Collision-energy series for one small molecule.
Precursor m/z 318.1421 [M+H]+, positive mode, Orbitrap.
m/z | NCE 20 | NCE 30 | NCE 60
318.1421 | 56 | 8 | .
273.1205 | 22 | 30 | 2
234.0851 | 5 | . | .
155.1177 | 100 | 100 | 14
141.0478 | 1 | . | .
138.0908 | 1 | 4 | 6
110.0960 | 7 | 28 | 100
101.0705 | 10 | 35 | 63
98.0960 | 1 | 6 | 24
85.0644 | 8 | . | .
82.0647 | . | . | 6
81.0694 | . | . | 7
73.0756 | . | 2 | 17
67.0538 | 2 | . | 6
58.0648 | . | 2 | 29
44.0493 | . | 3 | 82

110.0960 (C7H12N+) becomes the base peak at high energy, while 155.1177 (C8H15N2O+) holds that role at low energy.
{"formula": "C14H18F3N3O2", "smiles": "NC(=O)CN1CCCC(COc2ncccc2C(F)(F)F)C1"}
